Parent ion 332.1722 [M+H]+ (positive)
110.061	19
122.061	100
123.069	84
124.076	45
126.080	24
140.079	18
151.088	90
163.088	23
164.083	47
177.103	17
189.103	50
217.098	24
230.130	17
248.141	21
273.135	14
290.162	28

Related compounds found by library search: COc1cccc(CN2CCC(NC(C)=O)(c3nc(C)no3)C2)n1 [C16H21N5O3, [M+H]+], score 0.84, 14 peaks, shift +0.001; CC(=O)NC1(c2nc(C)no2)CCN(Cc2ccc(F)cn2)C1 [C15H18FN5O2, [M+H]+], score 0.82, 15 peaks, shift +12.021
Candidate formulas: C16H21N5O3 (+1.5 ppm), C16H21F4N3 (-6.8 ppm), C11H27FN3O5P (-7.0 ppm), C12H27ClFN3O4 (-7.5 ppm), C11H27F2N5S2 (-8.1 ppm); 35 CHNOPSFCl formulas within 10 ppm
Elemental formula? C16H21N5O3
Annotate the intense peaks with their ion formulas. 189.103 C11H13N2O+; 151.088 C8H11N2O+; 122.061 C7H8NO+
Candidate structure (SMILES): COc1ccnc(CN2CCC(NC(C)=O)(c3nc(C)no3)C2)c1
Name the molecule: N-{1-[(4-methoxypyridin-2-yl)methyl]-3-(3-methyl-1,2,4-oxadiazol-5-yl)pyrrolidin-3-yl}acetamide
MS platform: Bruker timsTOF Pro 2
Which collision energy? 40 eV
CCS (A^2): 178.2
